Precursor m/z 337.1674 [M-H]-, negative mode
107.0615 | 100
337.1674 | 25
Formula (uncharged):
C19H22N4O2
Fragment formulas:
107.0615 C6H7N2-
Output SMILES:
Cc1cnccc1NC(=O)NCc1ccc(CN2CCCC2=O)cc1
Instrument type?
Bruker timsTOF Pro 2
Which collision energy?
20 eV
Collision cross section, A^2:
200.5
